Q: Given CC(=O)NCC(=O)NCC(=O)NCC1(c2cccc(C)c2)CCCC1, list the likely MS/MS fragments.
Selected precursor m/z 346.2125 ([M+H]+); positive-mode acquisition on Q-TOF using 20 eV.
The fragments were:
strong (>30%): 247.1810 [C15H23N2O+]
medium (5-30%): 328.2020 [C19H26N3O2+] 190.1595 [C13H20N+] 173.1331 [C13H17+]
weak (<5%): 346.2127 [C19H28N3O3+] 304.2021 [C17H26N3O2+] 157.0614 [C6H9N2O3+] 105.0703 [C8H9+] 100.0396 [C4H6NO2+] 75.0556 [C2H7N2O+]
Collision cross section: 186.1
